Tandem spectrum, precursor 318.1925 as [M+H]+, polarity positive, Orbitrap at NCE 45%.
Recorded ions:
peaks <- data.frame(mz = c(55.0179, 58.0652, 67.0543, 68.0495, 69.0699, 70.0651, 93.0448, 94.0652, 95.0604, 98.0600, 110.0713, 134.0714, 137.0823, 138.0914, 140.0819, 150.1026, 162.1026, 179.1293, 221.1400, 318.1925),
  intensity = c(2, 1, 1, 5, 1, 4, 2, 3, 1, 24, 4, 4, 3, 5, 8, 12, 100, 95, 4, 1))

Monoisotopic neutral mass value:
317.1852
Precursor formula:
C16H24N5O2+
Key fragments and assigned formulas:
179.1293 C9H15N4+, 162.1026 C9H12N3+, 150.1026 C8H12N3+, 138.0914 C8H12NO+, 98.0600 C5H8NO+
How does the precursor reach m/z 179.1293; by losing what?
C7H9NO2
Which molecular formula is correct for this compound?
C16H23N5O2
From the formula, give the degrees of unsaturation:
8
Which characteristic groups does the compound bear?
amide; lactam
Write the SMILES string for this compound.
C1CC1n1c(CNC(=O)CC2CCCC(=O)N2)nnc1C1CC1
